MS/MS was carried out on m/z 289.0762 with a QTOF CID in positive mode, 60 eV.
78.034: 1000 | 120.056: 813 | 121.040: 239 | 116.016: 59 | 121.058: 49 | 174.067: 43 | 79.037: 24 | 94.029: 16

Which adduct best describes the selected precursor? [M+H]+
Neutral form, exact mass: 288.0681
Candidate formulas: C8H15F3N4S2 (-0.3 ppm), C7H18Cl2N6S (-0.5 ppm), C13H12N4O2S (+2.9 ppm), C12H14ClFN2O3 (+4.3 ppm); 50 CHNOPSFCl formulas within 10 ppm
Neutral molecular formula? C13H12N4O2S
Main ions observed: 120.056 C6H6N3+, 116.016 C4H6NOS+, 78.034 C5H4N+
Substructure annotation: pyridine, thiazole
Can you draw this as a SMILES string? Cc1csc(=O)n1CCc1nc(-c2ccccn2)no1
Proposed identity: 4-methyl-3-{2-[3-(pyridin-2-yl)-1,2,4-oxadiazol-5-yl]ethyl}-2,3-dihydro-1,3-thiazol-2-one
